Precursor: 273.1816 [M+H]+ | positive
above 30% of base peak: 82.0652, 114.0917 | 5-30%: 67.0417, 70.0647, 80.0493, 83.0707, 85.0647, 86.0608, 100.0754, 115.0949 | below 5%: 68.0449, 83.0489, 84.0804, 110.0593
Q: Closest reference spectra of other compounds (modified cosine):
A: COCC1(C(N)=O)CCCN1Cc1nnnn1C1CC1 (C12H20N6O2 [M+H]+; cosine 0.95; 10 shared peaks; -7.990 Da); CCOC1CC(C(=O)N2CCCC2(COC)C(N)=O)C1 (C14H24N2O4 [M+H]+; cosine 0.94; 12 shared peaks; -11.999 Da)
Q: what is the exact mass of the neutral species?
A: 272.1736
Q: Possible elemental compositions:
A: C13H24N2O4 (+2.6 ppm), C16H23F3 (-3.2 ppm), C13H25ClN4 (-9.0 ppm); 7 CHNOPSFCl formulas within 10 ppm
Q: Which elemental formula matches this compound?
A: C13H24N2O4
Q: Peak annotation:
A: 114.0917 C6H12NO+; 85.0647 C5H9O+; 82.0652 C5H8N+; 80.0493 C5H6N+; 67.0417 C4H5N+
Q: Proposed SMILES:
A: CNC(=O)C1(COC)CCCN1C(=O)CC(C)(C)O
Q: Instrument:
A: Bruker timsTOF Pro 2
Q: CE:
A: 60 eV
Q: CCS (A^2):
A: 158.4
